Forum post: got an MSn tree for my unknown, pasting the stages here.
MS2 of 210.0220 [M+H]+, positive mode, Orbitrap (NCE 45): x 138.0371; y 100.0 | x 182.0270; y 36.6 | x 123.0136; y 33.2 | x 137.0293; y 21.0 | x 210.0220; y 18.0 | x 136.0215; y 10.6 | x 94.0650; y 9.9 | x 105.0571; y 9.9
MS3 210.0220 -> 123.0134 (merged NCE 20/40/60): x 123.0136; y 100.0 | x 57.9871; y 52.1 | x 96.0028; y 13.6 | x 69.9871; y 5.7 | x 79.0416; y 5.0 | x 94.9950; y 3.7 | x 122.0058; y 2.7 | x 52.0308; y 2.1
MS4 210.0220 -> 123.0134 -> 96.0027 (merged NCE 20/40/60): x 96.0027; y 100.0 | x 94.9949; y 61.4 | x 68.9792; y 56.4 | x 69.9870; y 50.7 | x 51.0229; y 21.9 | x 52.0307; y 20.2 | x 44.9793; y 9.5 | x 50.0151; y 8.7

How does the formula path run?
C9H8NO3S+ -(C3H3O3)-> C6H5NS+ -(CHN)-> C5H4S+
What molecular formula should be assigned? C9H7NO3S. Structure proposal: Cc1sc(-c2ccco2)nc1C(=O)O.
